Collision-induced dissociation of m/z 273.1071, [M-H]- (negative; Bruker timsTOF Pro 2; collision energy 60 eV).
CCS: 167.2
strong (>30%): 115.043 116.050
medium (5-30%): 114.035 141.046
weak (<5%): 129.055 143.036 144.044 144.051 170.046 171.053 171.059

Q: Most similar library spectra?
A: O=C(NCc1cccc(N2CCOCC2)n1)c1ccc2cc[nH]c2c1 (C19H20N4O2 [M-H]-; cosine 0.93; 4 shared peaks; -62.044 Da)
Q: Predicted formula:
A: C15H18N2OS
Q: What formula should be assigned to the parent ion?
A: C15H17N2OS-
Q: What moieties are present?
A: amide, thioether, benzene ring, indole
Q: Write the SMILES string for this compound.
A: CC1(C)CN(C(=O)c2ccc3[nH]ccc3c2)CCS1
